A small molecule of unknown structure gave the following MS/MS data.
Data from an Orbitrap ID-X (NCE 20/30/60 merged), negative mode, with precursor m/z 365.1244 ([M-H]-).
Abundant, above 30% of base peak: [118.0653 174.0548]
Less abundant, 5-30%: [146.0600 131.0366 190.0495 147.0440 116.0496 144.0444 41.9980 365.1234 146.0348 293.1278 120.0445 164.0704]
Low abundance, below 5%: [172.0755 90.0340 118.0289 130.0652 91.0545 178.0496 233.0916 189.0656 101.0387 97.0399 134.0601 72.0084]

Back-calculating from [M-H]-, 365.1244 + 1.0073 yields a neutral mass of 366.1317 Da.
How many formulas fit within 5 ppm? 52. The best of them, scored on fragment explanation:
C13H19N8O3P -0.3 ppm, 98%
C19H18N4O4 -3.1 ppm, 100%
C10H20FN8O4P -3.4 ppm, 100%
Candidate C19H18N4O4 preferred (-3.1 ppm, RDBE 13); candidates such as C10H20FN8O4P achieve the same coverage only with more heteroatom kinds.
Explained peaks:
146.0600 C9H8NO-, loss of C10H9N3O3
146.0348 C7H4N3O-, loss of C12H13NO3
144.0444 C9H6NO-, loss of C10H11N3O3
130.0652 C9H8N-, loss of C10H9N3O4
118.0653 C8H8N-, loss of C11H9N3O4
116.0496 C8H6N-, loss of C11H11N3O4
41.9980 CNO-, loss of C18H17N3O3; cyanate
Q: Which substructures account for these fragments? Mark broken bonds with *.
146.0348 *n1nnc2ccccc2c1=O
118.0653 *NC(*)Cc1ccccc1
116.0496 *NC(*)Cc1ccccc1
Best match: CC(C(=O)NC(Cc1ccccc1)C(=O)O)n1nnc2ccccc2c1=O [C19H18N4O4]
